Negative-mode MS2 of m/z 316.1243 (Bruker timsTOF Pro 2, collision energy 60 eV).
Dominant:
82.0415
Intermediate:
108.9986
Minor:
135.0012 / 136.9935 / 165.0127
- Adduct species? [M-H]-
- Which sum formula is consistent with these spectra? C15H19N5OS
- Groups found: amide, thioether, pyridine
- Report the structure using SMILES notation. CCSc1ccc(C(=O)NCCc2nncn2C2CC2)cn1
